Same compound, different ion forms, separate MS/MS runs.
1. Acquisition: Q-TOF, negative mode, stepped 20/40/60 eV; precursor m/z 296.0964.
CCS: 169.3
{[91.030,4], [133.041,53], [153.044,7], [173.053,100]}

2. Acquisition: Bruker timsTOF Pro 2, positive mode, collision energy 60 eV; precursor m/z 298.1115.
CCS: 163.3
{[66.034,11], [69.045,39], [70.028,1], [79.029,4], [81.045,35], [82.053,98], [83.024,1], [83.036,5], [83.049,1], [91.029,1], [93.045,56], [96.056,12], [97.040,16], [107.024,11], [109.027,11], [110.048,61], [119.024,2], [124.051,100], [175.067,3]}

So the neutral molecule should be 297.1037 from 296.0964 as [M-H]-; 297.1042 from 298.1115 as [M+H]+.
formula: C12H13F2N5O2
fragments: from the [M-H]- precursor, 173.053 C7H7F2N2O-, 133.041 C7H5N2O-, 91.030 C5H3N2-
smiles: Cn1cc(NC(=O)Nc2cccc(OCC(F)F)n2)cn1
